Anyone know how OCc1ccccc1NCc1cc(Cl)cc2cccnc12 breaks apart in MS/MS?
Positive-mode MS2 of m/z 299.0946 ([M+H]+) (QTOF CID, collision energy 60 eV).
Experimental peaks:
91.054 14; 114.047 9; 128.050 4; 129.057 4; 140.050 13; 141.058 100; 153.057 5; 176.027 23; 231.092 4; 243.092 5; 245.107 5
Collision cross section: 166.8
